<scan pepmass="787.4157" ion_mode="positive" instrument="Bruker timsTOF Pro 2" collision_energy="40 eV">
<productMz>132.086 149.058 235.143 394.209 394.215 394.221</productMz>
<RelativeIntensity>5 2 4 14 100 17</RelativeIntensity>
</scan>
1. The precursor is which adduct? [2M+H]+
2. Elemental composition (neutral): C23H27N3O3
3. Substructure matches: amide; lactam; tertiary amine; benzene ring; piperazine
4. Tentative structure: CCOc1ccccc1C(=O)N1CCN(C2CCc3ccccc3NC2=O)CC1
